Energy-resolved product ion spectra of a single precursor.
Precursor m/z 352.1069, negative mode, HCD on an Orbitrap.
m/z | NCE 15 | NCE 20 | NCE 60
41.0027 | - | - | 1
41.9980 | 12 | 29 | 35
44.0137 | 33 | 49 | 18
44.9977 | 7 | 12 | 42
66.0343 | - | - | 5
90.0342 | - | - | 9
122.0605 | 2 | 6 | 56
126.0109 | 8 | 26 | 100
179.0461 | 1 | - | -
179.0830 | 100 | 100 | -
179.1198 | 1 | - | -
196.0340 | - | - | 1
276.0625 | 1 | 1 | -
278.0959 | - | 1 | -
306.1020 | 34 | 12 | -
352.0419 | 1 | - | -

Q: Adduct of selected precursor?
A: [M+HCOO]-
Q: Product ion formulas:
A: 306.1020 C15H17ClN3O2-, 179.0830 C9H11N2O2-, 122.0605 C7H8NO-, 44.0137 CH2NO-, 41.9980 CNO-
Q: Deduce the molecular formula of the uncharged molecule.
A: C15H18ClN3O2
Q: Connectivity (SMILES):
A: Cn1cccc1C(O)CCNC(=O)Nc1ccccc1Cl
